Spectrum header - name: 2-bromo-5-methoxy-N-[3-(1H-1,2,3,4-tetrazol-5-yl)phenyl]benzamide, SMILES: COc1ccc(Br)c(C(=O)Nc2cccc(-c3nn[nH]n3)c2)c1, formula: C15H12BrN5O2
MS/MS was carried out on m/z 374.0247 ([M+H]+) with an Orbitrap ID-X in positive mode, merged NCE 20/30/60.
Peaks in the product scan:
78.046: 23; 124.051: 24; 135.044: 12; 160.050: 9; 169.936: 18; 182.955: 7; 212.954: 100; 346.018: 17
